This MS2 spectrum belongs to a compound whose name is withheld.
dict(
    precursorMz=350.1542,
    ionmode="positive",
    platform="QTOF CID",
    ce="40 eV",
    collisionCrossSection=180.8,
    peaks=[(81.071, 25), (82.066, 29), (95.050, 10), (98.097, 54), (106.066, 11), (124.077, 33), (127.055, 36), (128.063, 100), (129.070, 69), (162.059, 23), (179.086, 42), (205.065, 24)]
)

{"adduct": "[M+H]+", "neutral_mass": "349.1460", "formula": "C17H23N3O3S", "smiles": "C1CC(CS(N)(=O)=O)CCN1C(=O)NC(CC#C)c1ccccc1"}
